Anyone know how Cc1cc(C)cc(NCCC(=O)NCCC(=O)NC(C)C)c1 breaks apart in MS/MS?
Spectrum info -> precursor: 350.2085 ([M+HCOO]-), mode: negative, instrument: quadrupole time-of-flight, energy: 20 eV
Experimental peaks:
# dominant (> 30 %)
183.1138 [C9H15N2O2-]; 304.2029 [C17H26N3O2-]
# intermediate (5–30 %)
171.1139 [C8H15N2O2-]; 191.1186 [C11H15N2O-]
# minor (≤ 5 %)
112.0767 [C6H10NO-]; 120.0813 [C8H10N-]
